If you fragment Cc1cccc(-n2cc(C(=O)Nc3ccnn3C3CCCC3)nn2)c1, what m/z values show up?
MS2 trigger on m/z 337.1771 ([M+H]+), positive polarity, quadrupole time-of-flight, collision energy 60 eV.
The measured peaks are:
- ++ (5-30%): 77.0390
- +++ (30-100%): 91.0546, 103.0545, 106.0654, 107.0733, 120.0811, 130.0654
CCS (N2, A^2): 189.7
